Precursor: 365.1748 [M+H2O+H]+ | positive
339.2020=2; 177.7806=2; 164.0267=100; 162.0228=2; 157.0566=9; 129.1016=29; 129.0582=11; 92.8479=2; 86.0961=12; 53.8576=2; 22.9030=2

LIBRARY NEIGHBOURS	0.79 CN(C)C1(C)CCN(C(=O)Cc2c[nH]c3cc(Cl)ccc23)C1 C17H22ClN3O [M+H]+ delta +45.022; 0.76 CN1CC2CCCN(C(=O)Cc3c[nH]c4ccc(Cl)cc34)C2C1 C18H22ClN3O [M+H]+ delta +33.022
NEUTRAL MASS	346.1576
FORMULA	C16H22N6OS
FRAGMENTS	164.0267 C7H6N3S+, 129.1016 C6H13N2O+, 86.0961 C5H12N+
GROUPS	lactam; pyrazole
SMILES	Cc1c(C2C(CNc3nc(C4CC4)ns3)CC(=O)N2C)cnn1C
INSTRUMENT	Bruker timsTOF Pro 2
COLLISION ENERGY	60 eV
CCS	183.9
